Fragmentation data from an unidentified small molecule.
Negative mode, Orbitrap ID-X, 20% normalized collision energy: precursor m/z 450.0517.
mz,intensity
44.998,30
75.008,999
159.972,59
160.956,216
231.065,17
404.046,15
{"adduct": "[M+HCOO]-", "neutral_mass": "405.0535", "formula": "C20H17Cl2NO4", "smiles": "O=C(COc1ccc(Cl)cc1Cl)NCC(O)c1ccc(-c2ccco2)cc1"}
